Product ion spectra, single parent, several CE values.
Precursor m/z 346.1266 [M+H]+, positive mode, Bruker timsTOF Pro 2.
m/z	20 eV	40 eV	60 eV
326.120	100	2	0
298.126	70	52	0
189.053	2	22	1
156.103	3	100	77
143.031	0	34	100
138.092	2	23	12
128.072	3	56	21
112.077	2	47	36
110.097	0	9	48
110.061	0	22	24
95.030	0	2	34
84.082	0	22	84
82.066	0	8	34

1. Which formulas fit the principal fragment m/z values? 326.120 C16H18F2NO4+, 189.053 C9H8F3O+, 156.103 C8H14NO2+, 128.072 C6H10NO2+, 112.077 C6H10NO+, 110.097 C7H12N+, 84.082 C5H10N+, 82.066 C5H8N+
2. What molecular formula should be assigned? C16H18F3NO4
3. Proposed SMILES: CC(Oc1ccccc1C(F)(F)F)C(=O)N1CCCC(C(=O)O)C1
